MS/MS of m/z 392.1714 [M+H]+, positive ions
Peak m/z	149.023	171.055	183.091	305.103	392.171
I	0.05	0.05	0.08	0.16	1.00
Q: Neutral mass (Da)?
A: 391.1644
Q: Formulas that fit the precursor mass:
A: C14H31Cl2N3O5 (+0.1 ppm), C21H21N5O3 (-0.8 ppm), C17H25F3N3O2P (+1.2 ppm), C11H27F2N7O2S2 (+1.4 ppm), C15H32Cl2FN3OS (+3.6 ppm); 49 CHNOPSFCl formulas within 5 ppm
Q: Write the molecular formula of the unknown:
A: C21H21N5O3
Q: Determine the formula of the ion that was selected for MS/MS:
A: C21H22N5O3+
Q: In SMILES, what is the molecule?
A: Cc1c(NC(=O)c2ccc(-n3cnnc3)cc2)cccc1C(=O)N1CCOCC1
Q: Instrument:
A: Orbitrap ID-X
Q: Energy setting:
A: NCE 20
